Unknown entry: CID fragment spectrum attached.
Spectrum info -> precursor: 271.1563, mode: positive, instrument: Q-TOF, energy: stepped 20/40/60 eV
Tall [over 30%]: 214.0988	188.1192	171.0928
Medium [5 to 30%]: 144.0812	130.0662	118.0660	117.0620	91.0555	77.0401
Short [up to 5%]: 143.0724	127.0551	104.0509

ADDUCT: [M+H]+
NEUTRAL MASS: 270.1481
FRAGMENTS: 214.0988 C12H12N3O+, 188.1192 C11H14N3+, 171.0928 C11H11N2+
DIAGNOSTIC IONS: 77.0401 = phenyl
FORMULA: C15H18N4O
SMILES: C=CCNC(=O)NCCc1ccn(-c2ccccc2)n1
